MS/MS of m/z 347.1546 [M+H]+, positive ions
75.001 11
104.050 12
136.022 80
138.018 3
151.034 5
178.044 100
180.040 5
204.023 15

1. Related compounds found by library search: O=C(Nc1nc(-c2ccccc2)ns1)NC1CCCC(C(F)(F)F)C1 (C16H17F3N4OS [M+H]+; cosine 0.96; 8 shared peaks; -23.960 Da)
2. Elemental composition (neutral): C17H22N4O2S
3. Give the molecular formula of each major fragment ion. 204.023 C9H6N3OS+, 178.044 C8H8N3S+
4. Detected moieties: urea; benzene ring
5. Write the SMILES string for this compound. CCC(NC(=O)Nc1nc(-c2ccccc2)ns1)C1CCOCC1
6. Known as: 1-[1-(oxan-4-yl)propyl]-3-(3-phenyl-1,2,4-thiadiazol-5-yl)urea
7. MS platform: Bruker timsTOF Pro 2
8. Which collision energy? 40 eV
9. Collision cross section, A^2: 189.4
